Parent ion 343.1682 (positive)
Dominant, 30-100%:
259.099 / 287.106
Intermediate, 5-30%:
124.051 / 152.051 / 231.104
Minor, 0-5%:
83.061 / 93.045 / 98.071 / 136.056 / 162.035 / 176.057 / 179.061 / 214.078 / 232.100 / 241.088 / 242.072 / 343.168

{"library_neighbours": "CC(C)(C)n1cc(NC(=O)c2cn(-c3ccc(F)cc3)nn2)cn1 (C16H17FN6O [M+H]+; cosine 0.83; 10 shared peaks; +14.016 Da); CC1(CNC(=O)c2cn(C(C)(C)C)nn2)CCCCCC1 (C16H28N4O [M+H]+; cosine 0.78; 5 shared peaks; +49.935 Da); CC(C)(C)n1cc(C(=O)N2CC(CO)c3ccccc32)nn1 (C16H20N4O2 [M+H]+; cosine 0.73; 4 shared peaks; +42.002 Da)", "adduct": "[M+H]+", "neutral_mass": "342.1604", "formula": "C17H19FN6O", "neutral_losses": "C4H8 (butene) to 287.106", "rdbe": "11", "groups": "amide, benzene ring, pyrazole, aryl fluoride", "smiles": "Cc1cc(NC(=O)c2cn(-c3ccc(F)cc3)nn2)n(C(C)(C)C)n1", "instrument": "Bruker timsTOF Pro 2", "collision_energy": "20 eV", "ccs": "187.1"}
